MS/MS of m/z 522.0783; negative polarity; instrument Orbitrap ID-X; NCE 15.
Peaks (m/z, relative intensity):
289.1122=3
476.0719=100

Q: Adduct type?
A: [M+HCOO]-
Q: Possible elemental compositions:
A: C21H21Cl2N5O2S (+1.7 ppm), C17H26Cl2FNO7S (+2.1 ppm), C12H17ClF4N9O3P (-3.3 ppm), C13H17Cl2F4N9O2 (-3.7 ppm), C17H19ClF2N5O5P (+4.3 ppm); 208 CHNOPSFCl formulas within 5 ppm
Q: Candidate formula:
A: C21H21Cl2N5O2S
Q: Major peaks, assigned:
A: 476.0719 C21H20Cl2N5O2S-
Q: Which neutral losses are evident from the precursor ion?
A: CH2O2 (formic acid from the adduct) to 476.0719
Q: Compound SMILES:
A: CC(NC(=O)CSc1nnc(CC(=O)Nc2ccc(Cl)c(Cl)c2)n1C)c1ccccc1
